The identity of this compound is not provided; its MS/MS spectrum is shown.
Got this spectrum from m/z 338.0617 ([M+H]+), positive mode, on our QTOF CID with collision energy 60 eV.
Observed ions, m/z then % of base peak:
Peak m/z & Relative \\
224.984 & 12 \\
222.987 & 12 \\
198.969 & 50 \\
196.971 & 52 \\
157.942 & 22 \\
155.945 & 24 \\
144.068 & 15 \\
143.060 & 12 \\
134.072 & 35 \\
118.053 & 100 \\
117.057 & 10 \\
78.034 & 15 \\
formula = C13H16BrN5O
groups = methoxy, pyridine, pyrrolidine, aryl bromide
smiles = COC1CC(c2nc(C)n[nH]2)N(c2ncccc2Br)C1
name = 3-bromo-2-[(2S,4R)-4-methoxy-2-(3-methyl-1H-1,2,4-triazol-5-yl)pyrrolidin-1-yl]pyridine
